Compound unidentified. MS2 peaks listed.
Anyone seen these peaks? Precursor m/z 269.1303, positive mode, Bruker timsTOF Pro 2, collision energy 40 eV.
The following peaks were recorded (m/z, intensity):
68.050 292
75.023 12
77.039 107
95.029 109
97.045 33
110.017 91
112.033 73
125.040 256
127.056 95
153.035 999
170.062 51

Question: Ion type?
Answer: [M+H]+
Question: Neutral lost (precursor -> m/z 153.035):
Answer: C5H12N2O
Question: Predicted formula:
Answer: C13H17FN2O3
Question: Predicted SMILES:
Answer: COc1cccc(C(=O)NC2CNCC2OC)c1F
